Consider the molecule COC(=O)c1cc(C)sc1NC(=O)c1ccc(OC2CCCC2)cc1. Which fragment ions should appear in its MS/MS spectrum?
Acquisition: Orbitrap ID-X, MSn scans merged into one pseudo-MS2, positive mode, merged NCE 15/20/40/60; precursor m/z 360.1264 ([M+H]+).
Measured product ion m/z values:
Strong: 65.038 [C5H5+]; 121.028 [C7H5O2+]; 189.091 [C12H13O2+]
Medium: 111.044
Weak: 69.070 [C5H9+]; 93.033 [C6H5O+]
